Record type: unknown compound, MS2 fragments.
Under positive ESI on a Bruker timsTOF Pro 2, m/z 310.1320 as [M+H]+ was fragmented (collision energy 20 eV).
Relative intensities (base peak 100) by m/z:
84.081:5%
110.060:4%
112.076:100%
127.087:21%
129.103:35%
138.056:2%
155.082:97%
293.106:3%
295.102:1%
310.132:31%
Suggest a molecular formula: C15H20ClN3O2
Inferred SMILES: NC(=O)C1CCN(C(=O)NCCc2ccccc2Cl)CC1
